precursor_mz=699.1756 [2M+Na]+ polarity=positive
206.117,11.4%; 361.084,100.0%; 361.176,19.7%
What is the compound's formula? C15H18N2O5S. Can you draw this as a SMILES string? O=C(O)c1ccc(S(=O)(=O)NCC(=O)N2CCC3CC3C2)cc1. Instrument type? Bruker timsTOF Pro 2. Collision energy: stepped 20/40/60 eV. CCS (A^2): 267.2.
